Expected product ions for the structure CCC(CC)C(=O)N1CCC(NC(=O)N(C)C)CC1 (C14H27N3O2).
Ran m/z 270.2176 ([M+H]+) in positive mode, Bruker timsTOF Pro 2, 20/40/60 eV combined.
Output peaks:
Big peaks, 30-100%:
127.0875 [C6H11N2O+], 172.1451 [C8H18N3O+], 225.1601 [C12H21N2O2+]
Mid-size peaks, 5-30%:
84.0819 [C5H10N+], 270.2178 [C14H28N3O2+]
Small peaks, 0-5%:
71.0870 [C5H11+], 72.0460 [C3H6NO+], 82.0665 [C5H8N+], 99.0810 [C6H11O+], 181.1709 [C11H21N2+]
Collision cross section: 164.6
